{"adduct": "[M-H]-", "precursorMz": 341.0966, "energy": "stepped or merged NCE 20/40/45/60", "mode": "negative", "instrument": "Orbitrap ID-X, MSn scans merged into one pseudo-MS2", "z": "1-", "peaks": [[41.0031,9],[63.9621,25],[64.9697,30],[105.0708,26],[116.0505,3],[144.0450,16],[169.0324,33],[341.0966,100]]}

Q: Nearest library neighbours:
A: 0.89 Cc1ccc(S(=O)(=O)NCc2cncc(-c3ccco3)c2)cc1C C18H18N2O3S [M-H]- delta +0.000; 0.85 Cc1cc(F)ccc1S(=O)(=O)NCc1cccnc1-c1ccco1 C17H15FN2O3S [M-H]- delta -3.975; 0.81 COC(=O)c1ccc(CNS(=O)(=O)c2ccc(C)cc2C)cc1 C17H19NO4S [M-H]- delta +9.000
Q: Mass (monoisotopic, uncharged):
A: 342.1038
Q: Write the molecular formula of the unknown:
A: C18H18N2O3S
Q: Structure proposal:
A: Cc1ccc(C)c(S(=O)(=O)NCc2ccc(-c3ccco3)nc2)c1
